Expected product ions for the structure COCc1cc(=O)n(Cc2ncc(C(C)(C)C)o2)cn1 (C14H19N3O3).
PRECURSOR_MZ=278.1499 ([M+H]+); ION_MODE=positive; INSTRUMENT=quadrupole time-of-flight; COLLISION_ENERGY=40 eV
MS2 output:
68.0503 (7.0)
77.0395 (5.2)
79.0550 (17.9)
80.0502 (10.0) (C5H6N+)
81.0580 (19.0) (C5H7N+)
94.0659 (27.4) (C6H8N+)
96.0815 (100.0) (C6H10N+)
138.0920 (14.8) (C8H12NO+)
Collision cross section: 172.8
